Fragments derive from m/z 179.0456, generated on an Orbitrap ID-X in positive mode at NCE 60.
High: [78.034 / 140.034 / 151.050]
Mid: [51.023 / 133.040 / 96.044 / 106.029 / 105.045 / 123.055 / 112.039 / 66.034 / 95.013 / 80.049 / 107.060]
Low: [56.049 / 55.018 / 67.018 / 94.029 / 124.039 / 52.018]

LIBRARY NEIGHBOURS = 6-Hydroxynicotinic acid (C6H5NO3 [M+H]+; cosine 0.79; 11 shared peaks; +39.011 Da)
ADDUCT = [M+H]+
CANDIDATE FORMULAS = C8H6N2O3 (+2.7 ppm), C5H7FN2O4 (-3.7 ppm), C6H8F2N2S (+3.9 ppm)
FORMULA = C8H6N2O3
SMILES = O=C(O)c1ccc2nc(O)cn2c1
